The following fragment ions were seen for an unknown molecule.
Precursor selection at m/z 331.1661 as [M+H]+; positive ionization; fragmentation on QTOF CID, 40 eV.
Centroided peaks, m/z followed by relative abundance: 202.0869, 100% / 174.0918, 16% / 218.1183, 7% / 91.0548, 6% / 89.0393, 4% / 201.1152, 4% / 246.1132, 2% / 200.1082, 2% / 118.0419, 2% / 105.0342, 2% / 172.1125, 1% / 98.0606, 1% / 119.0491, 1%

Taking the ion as [M+H]+, the neutral mass is 331.1661 - 1.0073 = 330.1588 Da.
Note: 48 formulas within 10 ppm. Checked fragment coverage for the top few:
C11H22N8O2S +0.5 ppm, 97%
C18H22N2O4 +2.6 ppm, 100%
C16H19FN6O -4.9 ppm, 100%
C11H19FN8O3 +7.3 ppm, 100%
Candidate C18H22N2O4 preferred (+2.6 ppm, RDBE 9); candidates such as C16H19FN6O achieve the same coverage only with more heteroatom kinds.
Interpretation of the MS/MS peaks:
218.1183 C13H16NO2+, loss of C5H7NO2
202.0869 C12H12NO2+, loss of C6H11NO2
201.1152 C13H15NO+, loss of C5H8NO3
174.0918 C11H12NO+, loss of C7H11NO3
91.0548 C7H7+, loss of C11H16N2O4; benzyl/tropylium
89.0393 C7H5+, loss of C11H18N2O4
Structure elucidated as CC1(C(=O)O)CCN(C(=O)c2ccc(CN3CCCC3=O)cc2)C1; its formula is C18H22N2O4.
